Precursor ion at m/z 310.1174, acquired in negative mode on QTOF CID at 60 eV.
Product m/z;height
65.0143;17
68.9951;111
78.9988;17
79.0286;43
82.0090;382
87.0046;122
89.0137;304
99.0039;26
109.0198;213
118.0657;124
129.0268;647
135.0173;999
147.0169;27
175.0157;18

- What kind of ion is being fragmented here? [M-H]-
- Elemental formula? C15H16F3N3O
- Peak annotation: 135.0173 C4H2F3N2-, 129.0268 C5H3F2N2-, 89.0137 C5HN2-
- Predicted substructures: amide, benzene ring, pyrazole, trifluoromethyl
- Output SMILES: CC(C)c1cccc(NC(=O)Cn2ccc(C(F)(F)F)n2)c1
